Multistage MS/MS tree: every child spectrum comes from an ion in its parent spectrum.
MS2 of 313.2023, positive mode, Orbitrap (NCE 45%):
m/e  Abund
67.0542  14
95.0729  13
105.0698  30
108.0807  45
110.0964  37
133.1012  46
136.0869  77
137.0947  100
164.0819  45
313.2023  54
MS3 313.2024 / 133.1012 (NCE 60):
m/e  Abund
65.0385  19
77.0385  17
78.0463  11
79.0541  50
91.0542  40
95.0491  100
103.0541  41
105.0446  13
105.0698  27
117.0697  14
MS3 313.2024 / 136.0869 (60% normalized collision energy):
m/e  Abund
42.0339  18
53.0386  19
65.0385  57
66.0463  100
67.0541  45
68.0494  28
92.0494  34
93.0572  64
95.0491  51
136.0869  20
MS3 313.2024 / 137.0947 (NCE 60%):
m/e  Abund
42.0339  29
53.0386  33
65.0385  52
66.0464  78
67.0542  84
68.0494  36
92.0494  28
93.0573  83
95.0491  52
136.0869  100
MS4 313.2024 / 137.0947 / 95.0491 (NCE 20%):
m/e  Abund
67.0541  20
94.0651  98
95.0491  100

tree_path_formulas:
C18H25N4O+, minus C8H12N4O gives C10H13+
C18H25N4O+, minus C11H15NO gives C7H10N3+
C18H25N4O+, minus C11H14NO gives C7H11N3+
Which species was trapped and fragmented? [M+H]+
Molecular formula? C18H24N4O
Annotation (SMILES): CCc1ccc(CCNC(=O)C2CCCc3nnn(C)c32)cc1
Which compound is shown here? N-[2-(4-ethylphenyl)ethyl]-1-methyl-4,5,6,7-tetrahydro-1H-1,2,3-benzotriazole-7-carboxamide
